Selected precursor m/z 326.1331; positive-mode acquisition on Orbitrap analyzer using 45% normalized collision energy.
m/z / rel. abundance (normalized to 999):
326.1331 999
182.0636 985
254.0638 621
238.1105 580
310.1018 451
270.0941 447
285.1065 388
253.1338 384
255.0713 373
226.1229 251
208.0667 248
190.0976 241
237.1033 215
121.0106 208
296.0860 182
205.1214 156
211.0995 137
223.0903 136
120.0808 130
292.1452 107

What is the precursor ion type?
[M+H]+
neutral_monoisotopic_mass:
325.1249
Lost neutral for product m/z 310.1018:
CH4
What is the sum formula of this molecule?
C18H19N3OS
functional_groups:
methoxy, aniline nitrogen, benzene ring, pyridine, thiazole
What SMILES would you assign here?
CNc1nc(-c2ccccc2)c(-c2ncc(C)c(OC)c2C)s1
